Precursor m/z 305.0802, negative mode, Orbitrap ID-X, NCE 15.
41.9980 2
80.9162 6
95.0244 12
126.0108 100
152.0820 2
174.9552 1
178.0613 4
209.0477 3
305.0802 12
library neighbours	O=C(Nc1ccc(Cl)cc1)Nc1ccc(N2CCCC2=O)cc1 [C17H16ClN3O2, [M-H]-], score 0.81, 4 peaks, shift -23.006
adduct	[M-H]-
formula	C14H15ClN4O2
smiles	O=C(NCCCn1ncccc1=O)Nc1ccc(Cl)cc1
